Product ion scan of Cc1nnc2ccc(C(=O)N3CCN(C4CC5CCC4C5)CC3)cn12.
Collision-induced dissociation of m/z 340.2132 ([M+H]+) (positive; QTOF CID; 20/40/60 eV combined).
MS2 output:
67.054 75 C5H7+
93.070 40 C7H9+
95.086 349 C7H11+
110.072 26
119.024 36
134.072 48 C7H8N3+
160.051 135 C8H6N3O+
162.066 131 C8H8N3O+
203.092 45 C10H11N4O+
229.109 38 C12H13N4O+
246.135 160 C12H16N5O+
340.214 999 C19H26N5O+
